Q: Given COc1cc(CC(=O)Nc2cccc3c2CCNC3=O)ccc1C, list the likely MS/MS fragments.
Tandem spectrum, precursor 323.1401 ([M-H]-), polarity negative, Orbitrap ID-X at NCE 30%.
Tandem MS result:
135.0815:0.106 C9H11O-;161.0606:0.094 C10H9O2-;161.0724:0.130 C9H9N2O-;187.0514:1.000 C10H7N2O2-;323.1414:0.086 C19H19N2O3-
